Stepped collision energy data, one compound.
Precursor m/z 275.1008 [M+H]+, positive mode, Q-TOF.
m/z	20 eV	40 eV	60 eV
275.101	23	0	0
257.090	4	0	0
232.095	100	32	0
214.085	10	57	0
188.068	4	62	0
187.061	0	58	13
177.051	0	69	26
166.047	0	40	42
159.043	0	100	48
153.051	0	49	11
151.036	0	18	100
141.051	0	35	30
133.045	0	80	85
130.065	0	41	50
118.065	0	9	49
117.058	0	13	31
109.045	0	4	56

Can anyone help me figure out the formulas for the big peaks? 232.095 C11H13F3NO+, 214.085 C11H11F3N+, 188.068 C9H9F3N+, 187.061 C9H8F3N+, 177.051 C11H7F2+, 166.047 C9H6F2N+, 159.043 C8H6F3+, 153.051 C9H7F2+. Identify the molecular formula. C12H13F3N2O2. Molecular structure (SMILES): NC(=O)N1CCOC(c2ccc(C(F)(F)F)cc2)C1.
